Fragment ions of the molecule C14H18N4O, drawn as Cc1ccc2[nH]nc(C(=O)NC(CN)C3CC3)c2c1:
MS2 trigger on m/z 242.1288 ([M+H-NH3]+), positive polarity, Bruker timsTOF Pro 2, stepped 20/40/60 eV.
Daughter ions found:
strong (>30%): 159.057 [C9H7N2O+] 242.130 [C14H16N3O+]
medium (5-30%): 158.072 [C9H8N3+] 104.050 77.040 [C6H5+] 131.061 [C8H7N2+] 103.055
weak (<5%): 84.081 [C5H10N+]
